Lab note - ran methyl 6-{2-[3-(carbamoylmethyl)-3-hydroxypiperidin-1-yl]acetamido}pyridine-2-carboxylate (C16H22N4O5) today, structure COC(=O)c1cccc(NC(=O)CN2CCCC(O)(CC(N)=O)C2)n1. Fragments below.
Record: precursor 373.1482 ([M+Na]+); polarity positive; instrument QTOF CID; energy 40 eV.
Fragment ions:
112.077 ; intensité 3 (C6H10NO+) / 134.060 ; intensité 2 (C8H8NO+)
136.077 ; intensité 5 (C8H10NO+) / 153.102 ; intensité 3 (C8H13N2O+)
171.114 ; intensité 8 (C8H15N2O2+) / 175.049 ; intensité 7 (C7H8N2NaO2+)
187.050 ; intensité 6 (C10H7N2O2+) / 203.042 ; intensité 4
217.061 ; intensité 9 (C11H9N2O3+) / 296.098 ; intensité 7 (C14H15N3NaO3+)
314.112 ; intensité 100 (C14H17N3NaO4+) / 315.104 ; intensité 3 (C13H16N4NaO4+)
355.140 ; intensité 4 (C16H20N4NaO4+) / 373.149 ; intensité 8 (C16H22N4NaO5+)
CCS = 182.0
